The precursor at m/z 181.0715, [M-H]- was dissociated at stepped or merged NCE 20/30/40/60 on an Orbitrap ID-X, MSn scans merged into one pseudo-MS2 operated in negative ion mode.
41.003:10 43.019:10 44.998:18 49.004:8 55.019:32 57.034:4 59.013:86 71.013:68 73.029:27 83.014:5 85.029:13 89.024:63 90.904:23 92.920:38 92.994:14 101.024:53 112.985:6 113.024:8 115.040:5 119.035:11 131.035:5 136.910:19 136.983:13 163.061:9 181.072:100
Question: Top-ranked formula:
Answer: C6H14O6
Question: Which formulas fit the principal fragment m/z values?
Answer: 119.035 C4H7O4-, 101.024 C4H5O3-, 89.024 C3H5O3-, 85.029 C4H5O2-, 73.029 C3H5O2-, 71.013 C3H3O2-, 59.013 C2H3O2-, 55.019 C3H3O-
Question: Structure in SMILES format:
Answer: OC(CO)C(O)C(O)C(O)CO
